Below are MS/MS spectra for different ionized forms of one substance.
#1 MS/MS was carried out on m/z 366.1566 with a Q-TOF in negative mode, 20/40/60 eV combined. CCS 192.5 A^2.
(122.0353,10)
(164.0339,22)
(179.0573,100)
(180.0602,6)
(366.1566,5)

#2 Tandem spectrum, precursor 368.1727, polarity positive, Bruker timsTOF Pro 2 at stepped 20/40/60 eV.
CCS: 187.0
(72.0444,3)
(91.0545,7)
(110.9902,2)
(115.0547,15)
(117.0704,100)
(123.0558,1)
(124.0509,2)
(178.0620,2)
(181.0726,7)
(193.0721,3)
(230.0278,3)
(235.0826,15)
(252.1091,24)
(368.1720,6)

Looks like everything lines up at 367.1639 from 366.1566 as [M-H]-; 367.1654 from 368.1727 as [M+H]+ neutral.
{"formula": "C19H21N5O3", "fragments": "from the [M-H]- precursor, 179.0573 C7H7N4O2-", "smiles": "Cn1c(=O)c2c(ncn2CCC(=O)NC2CCc3ccccc32)n(C)c1=O", "name": "N-(2,3-dihydro-1H-inden-1-yl)-3-(1,3-dimethyl-2,6-dioxo-2,3,6,7-tetrahydro-1H-purin-7-yl)propanamide"}
